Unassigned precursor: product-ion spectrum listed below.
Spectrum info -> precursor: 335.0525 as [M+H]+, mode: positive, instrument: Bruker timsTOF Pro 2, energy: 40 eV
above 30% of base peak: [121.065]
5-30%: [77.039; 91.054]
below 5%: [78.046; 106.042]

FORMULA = C15H14N2O3S2
GROUPS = methoxy; benzene ring; thiophene
NAME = 3-{[(3-methoxyphenyl)methanesulfinyl]methyl}-5-(thiophen-3-yl)-1,2,4-oxadiazole
SMILES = COc1cccc(CS(=O)Cc2noc(-c3ccsc3)n2)c1
